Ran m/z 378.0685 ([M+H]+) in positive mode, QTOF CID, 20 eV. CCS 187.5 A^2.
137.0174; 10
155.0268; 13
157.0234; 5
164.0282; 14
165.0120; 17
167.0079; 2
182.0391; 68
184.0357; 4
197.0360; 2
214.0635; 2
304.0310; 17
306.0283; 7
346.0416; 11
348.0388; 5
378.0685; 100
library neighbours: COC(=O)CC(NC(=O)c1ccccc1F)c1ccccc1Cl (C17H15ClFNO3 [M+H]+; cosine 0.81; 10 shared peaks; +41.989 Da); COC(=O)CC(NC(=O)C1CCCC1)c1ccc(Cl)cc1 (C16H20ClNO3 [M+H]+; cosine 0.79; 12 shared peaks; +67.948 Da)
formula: C17H16ClN3O3S
fragments: 304.0310 C14H11ClN3OS+; 182.0391 C7H8N3OS+; 165.0120 C7H5N2OS+
rdbe: 11
groups: ester; amide; methoxy; benzene ring; imidazole; thiazole; aryl chloride
smiles: COC(=O)CC(NC(=O)Cc1cn2ccsc2n1)c1ccccc1Cl
name: methyl 3-(2-chlorophenyl)-3-(2-{imidazo[2,1-b][1,3]thiazol-6-yl}acetamido)propanoate
